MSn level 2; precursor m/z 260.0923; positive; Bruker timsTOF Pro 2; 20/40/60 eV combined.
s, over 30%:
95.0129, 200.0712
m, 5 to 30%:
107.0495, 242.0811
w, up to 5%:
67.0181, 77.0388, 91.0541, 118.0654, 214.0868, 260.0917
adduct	[M+H]+
neutral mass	259.0845
fragments	242.0811 C14H12NO3+, 200.0712 C12H10NO2+, 95.0129 C5H3O2+
neutral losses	H2O (water) to 242.0811; C2H4O2 (acetic acid) to 200.0712
formula	C14H13NO4
name	3-[4-(furan-3-amido)phenyl]propanoic acid
smiles	o1ccc(C(=O)Nc2ccc(CCC(=O)O)cc2)c1
